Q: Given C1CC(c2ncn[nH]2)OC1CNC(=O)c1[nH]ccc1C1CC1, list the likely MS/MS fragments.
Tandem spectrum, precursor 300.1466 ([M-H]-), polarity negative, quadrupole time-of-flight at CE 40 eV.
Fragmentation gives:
- (167.094, 100%) C7H11N4O-
- (108.057, 95%) C5H6N3-
- (106.066, 20%) C7H8N-
- (149.084, 15%) C7H9N4-
- (68.025, 9%) C2H2N3-
- (191.083, 7%) C10H11N2O2-
- (94.041, 6%) C4H4N3-
- (175.089, 6%) C10H11N2O-
- (149.072, 5%) C8H9N2O-
- (122.073, 5%) C6H8N3-
- (163.088, 4%) C9H11N2O-
- (161.072, 3%) C9H9N2O-
- (96.021, 3%) C3H2N3O-
